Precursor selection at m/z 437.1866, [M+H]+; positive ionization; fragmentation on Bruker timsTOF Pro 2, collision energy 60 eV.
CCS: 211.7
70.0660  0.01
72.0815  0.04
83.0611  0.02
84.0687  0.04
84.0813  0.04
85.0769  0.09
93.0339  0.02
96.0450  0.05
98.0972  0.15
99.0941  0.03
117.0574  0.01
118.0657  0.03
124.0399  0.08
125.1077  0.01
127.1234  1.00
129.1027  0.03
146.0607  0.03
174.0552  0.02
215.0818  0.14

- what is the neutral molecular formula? C20H28N4O5S
- What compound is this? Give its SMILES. C(O)C(CC)N1CCN(S(=O)(=O)c2ccc(NC(=O)c3oc(C)nc3C)cc2)CC1
